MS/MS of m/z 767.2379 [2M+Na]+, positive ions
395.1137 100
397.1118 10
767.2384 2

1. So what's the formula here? C20H21ClN2O3
2. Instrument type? Bruker timsTOF Pro 2
3. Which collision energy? 20 eV
4. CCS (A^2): 273.0
